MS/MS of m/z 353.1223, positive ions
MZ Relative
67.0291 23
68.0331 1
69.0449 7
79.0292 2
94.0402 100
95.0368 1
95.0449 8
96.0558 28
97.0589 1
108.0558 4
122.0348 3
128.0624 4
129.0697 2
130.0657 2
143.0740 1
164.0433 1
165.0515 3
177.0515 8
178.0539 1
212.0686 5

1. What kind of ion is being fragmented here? [M+H]+
2. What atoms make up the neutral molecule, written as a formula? C16H15F3N4O2
3. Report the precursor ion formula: C16H16F3N4O2+
4. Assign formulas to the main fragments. 212.0686 C11H9F3N+, 177.0515 C11H7F2+, 108.0558 C5H6N3+, 96.0558 C4H6N3+, 94.0402 C4H4N3+
5. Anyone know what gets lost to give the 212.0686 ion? C5H7N3O2
6. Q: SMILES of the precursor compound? Nc1nccnc1C(=O)N1CC(O)CC1c1cccc(C(F)(F)F)c1
7. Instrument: Bruker timsTOF Pro 2
8. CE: 60 eV
9. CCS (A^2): 173.7
